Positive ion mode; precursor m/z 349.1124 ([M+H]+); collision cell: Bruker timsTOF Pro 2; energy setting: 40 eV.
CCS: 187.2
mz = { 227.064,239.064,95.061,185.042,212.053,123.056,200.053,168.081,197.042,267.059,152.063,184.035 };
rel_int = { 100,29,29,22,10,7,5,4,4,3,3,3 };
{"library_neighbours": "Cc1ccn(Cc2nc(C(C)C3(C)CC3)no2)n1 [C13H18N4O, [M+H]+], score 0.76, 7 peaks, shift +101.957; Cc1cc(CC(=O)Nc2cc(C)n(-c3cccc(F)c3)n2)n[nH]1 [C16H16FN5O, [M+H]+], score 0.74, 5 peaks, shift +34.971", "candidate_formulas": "C19H16N4OS (+1.8 ppm), C13H21ClN4O3S (+8.1 ppm), C11H23F2N2O4PS (-9.5 ppm); 98 CHNOPSFCl formulas within 10 ppm", "formula": "C19H16N4OS", "smiles": "n1(CC(=O)Nc2nc(-c3ccc4ccccc4c3)cs2)cc(C)cn1"}
